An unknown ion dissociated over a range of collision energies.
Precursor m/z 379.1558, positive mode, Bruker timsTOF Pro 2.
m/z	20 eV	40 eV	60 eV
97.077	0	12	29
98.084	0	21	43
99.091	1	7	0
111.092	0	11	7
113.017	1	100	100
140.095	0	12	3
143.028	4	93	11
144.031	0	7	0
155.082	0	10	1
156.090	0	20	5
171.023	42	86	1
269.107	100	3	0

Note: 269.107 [C11H17N4O2S+] is the top peak at low CE, replaced by 113.017 [C4H5N2S+] once the energy is high.
1. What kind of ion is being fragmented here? [M+H]+
2. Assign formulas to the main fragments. 269.107 C11H17N4O2S+, 171.023 C6H7N2O2S+, 155.082 C7H11N2O2+, 143.028 C5H7N2OS+, 113.017 C4H5N2S+, 111.092 C6H11N2+, 98.084 C5H10N2+, 97.077 C5H9N2+
3. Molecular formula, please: C16H22N6O3S
4. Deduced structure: Cc1nnc(COCC(=O)N2CCN(C)C(c3nc(C4CC4)no3)C2)s1
